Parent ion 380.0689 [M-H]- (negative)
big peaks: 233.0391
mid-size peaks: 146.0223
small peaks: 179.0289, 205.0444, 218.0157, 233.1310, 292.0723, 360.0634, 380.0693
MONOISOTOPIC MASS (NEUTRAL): 381.0759. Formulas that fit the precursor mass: C12H20N3O7PS (+0.6 ppm), C16H17Cl2N5O2 (+0.6 ppm), C17H14F3N3O2S (+0.8 ppm), C14H18ClF6NS (+2.4 ppm), C13H23Cl2F2NO3S (+4.7 ppm); 158 CHNOPSFCl formulas within 10 ppm. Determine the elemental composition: C17H14F3N3O2S. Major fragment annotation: 360.0634 C17H12F2N3O2S-, 233.0391 C11H9N2O2S-, 179.0289 C8H7N2OS-, 146.0223 C6H3F3N-. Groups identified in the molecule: amide; methoxy; thioether; benzene ring; imidazole; aryl fluoride. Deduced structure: Fc1c(NC(=O)C(C)Sc2nc3ccc(OC)cc3[nH]2)ccc(F)c1F. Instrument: Bruker timsTOF Pro 2. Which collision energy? 20 eV. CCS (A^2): 183.6.
